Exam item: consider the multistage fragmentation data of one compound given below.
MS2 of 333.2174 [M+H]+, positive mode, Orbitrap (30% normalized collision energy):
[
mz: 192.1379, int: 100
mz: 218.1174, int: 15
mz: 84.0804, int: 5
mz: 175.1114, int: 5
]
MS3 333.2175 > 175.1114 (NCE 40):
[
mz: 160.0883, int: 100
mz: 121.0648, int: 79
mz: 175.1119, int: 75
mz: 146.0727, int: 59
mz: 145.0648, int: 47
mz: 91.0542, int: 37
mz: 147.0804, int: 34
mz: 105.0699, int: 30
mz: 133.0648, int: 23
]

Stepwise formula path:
C19H29N2O3+ -(C7H14N2O2)-> C12H15O+
Question: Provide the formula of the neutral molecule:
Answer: C19H28N2O3
Question: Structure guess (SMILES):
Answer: COc1cccc(C2CCN(C(=O)NC3CCC(O)CC3)CC2)c1
